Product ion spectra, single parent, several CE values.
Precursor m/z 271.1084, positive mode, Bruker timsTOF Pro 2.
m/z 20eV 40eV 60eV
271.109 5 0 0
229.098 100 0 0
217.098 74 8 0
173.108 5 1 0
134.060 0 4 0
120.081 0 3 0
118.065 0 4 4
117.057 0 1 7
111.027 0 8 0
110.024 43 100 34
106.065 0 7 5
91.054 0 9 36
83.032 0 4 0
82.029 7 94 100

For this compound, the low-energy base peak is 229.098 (C13H13N2O2+) and the high-energy base peak is 82.029 (C4H4NO+).
How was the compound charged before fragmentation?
[M+H-CH3OH]+
Major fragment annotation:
229.098 C13H13N2O2+; 217.098 C12H13N2O2+; 110.024 C5H4NO2+; 91.054 C7H7+; 82.029 C4H4NO+
Give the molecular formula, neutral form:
C16H18N2O4
Connectivity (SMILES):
COC(=O)CCN(C(=O)c1cc(C)no1)c1ccccc1C
Structure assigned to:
methyl 3-[1-(3-methyl-1,2-oxazol-5-yl)-N-(2-methylphenyl)formamido]propanoate
